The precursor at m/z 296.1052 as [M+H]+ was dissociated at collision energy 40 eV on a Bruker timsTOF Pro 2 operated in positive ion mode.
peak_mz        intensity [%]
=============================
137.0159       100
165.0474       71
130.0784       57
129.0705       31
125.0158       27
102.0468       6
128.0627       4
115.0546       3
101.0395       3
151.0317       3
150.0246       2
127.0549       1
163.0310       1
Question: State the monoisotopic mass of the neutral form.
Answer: 295.0975
Question: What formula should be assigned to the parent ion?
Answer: C15H19ClNO3+
Question: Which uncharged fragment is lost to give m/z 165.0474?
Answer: C5H9NO3
Question: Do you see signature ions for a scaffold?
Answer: 125.0158 = chlorobenzyl
Question: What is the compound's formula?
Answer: C15H18ClNO3
Question: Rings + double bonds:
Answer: 7
Question: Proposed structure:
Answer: OC(=O)CC(C)NC(=O)C1(c2ccc(Cl)cc2)CCC1
